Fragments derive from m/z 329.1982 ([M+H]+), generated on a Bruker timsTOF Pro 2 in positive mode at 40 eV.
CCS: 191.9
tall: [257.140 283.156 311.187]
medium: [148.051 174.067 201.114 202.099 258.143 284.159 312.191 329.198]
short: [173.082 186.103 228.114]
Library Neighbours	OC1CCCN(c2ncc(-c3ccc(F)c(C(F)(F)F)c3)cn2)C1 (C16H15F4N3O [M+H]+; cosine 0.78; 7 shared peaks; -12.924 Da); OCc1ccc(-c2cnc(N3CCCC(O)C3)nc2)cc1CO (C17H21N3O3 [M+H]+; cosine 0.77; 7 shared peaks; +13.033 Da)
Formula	C18H24N4O2
Neutral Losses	H2O (water) to 311.187
Rdbe	9
Smiles	OC1CCN(c2ccc(-c3noc(CC4CCCC4)n3)cn2)CC1
